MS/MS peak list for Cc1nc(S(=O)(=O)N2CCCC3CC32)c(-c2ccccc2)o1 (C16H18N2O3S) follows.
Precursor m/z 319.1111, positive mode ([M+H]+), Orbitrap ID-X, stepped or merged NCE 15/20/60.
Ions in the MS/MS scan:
strong (>30%): 82.0648 97.0882 255.1492
medium (5-30%): 96.0804 105.0332 162.9736 180.9841
